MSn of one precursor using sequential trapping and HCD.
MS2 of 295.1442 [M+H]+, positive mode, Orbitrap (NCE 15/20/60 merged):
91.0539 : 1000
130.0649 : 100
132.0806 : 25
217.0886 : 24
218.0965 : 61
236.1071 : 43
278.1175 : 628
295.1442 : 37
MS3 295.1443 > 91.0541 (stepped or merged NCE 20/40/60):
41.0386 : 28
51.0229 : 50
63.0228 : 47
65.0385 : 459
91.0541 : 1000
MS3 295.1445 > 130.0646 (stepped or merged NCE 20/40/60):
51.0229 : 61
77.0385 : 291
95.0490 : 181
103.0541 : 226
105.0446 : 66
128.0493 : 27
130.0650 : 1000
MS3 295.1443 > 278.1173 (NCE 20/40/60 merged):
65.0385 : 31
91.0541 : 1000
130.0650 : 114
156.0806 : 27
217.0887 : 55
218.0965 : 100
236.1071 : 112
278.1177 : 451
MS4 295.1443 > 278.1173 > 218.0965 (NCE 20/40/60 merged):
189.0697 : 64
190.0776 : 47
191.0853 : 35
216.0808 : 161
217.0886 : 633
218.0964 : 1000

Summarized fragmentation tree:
C18H19N2O2+ -(C11H12N2O2)-> C7H7+
C18H19N2O2+ -(C9H11NO2)-> C9H8N+
C18H19N2O2+ -(H3N)-> C18H16NO2+ -(C2H4O2)-> C16H12N+
formula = C18H18N2O2
smiles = NC(Cc1c[nH]c2ccccc12)C(=O)OCc1ccccc1
name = L-Tryptophan benzyl ester
